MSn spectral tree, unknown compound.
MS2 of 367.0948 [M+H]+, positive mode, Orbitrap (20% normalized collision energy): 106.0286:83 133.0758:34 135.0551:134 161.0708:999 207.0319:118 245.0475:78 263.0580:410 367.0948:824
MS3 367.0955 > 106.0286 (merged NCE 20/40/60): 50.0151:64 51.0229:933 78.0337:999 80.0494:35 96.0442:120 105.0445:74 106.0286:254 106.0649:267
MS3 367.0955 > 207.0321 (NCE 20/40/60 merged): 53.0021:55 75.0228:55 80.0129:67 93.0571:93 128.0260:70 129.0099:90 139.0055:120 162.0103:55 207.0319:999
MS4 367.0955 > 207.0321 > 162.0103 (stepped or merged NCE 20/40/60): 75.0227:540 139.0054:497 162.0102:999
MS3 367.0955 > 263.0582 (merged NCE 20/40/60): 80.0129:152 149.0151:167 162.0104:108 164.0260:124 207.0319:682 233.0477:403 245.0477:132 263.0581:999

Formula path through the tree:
C19H16ClN4O2+ -(C13H12ClN3O)-> C6H4NO+
C19H16ClN4O2+ -(C9H8N2O)-> C10H8ClN2O+ -(CH3NO)-> C9H5ClN+
{"formula": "C19H15ClN4O2", "smiles": "O=C(c1cccnc1)N1CC(n2nc(-c3ccc(Cl)cc3)ccc2=O)C1"}
